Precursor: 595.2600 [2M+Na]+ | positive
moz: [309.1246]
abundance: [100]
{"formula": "C13H22N2O3S", "fragments": "309.1246 C13H22N2NaO3S+", "instrument": "Bruker timsTOF Pro 2", "collision_energy": "20/40/60 eV combined", "ccs": "239.4"}
